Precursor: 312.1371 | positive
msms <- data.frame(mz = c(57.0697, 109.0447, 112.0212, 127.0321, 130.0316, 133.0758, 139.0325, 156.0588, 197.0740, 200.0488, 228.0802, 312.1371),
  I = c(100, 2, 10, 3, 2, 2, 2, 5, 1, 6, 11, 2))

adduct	[M+H]+
formula	C14H21N3O3S
precursor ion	C14H22N3O3S+
fragments	228.0802 C9H14N3O2S+, 200.0488 C7H10N3O2S+, 156.0588 C6H10N3S+, 112.0212 C5H6NS+, 57.0697 C4H9+
groups	amide, carbamate, thiazole
smiles	CCOC(=O)N1CCc2nc(NC(=O)C(C)(C)C)sc2C1
instrument	Orbitrap ID-X
collision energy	NCE 45
